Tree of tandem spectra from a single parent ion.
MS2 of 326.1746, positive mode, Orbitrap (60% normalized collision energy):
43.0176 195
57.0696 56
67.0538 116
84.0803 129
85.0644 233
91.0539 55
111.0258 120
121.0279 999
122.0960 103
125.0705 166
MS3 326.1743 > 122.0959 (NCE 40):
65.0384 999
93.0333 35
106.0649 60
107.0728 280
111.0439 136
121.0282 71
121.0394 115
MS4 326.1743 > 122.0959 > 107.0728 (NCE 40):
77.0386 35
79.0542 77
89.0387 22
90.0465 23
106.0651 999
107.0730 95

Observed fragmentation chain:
C20H24NO3+ -(C12H12O3)-> C8H12N+ -(CH3)-> C7H9N+
Precursor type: [M+H]+. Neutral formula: C20H23NO3. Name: N-(2,6-dimethylphenyl)-4-(tetrahydro-2-furanylmethoxy)benzamide. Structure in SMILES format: Cc1cccc(C)c1NC(=O)c1ccc(OCC2CCCO2)cc1.
